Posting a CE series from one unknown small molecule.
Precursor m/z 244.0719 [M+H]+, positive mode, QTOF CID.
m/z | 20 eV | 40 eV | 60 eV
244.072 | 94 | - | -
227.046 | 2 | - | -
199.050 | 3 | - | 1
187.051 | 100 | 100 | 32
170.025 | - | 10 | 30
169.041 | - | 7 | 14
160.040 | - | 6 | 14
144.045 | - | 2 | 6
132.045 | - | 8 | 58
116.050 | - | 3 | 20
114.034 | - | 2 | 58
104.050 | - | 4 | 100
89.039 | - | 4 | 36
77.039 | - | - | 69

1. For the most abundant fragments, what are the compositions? 187.051 C10H7N2O2+, 170.025 C10H4NO2+, 169.041 C10H5N2O+, 77.039 C6H5+
2. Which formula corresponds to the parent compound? C12H9N3O3
3. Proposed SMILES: NC(=O)Cn1cnc2c(oc3ccccc32)c1=O
